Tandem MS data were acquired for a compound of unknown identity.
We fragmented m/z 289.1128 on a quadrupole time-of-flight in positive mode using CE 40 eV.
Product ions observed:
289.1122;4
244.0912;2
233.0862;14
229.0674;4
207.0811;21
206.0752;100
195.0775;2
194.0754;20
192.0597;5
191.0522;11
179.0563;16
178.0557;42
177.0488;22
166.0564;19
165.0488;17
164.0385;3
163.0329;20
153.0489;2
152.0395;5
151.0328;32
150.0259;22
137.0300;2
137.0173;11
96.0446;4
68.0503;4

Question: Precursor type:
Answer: [M+H]+
Question: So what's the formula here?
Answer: C14H16N4OS
Question: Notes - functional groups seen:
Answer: aniline nitrogen; thiophene; pyrimidine
Question: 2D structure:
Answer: CCc1cc2c(NCc3nocc3C)nc(C)nc2s1
